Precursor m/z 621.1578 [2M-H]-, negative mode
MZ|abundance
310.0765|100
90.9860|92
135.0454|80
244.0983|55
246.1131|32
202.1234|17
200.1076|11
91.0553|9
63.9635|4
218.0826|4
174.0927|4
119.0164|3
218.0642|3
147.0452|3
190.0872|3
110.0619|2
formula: C14H17NO5S
smiles: O=C(O)c1ccc(CCNC(=O)C2CCS(=O)(=O)C2)cc1
instrument: Bruker timsTOF Pro 2
collision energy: 60 eV
ccs: 239.3
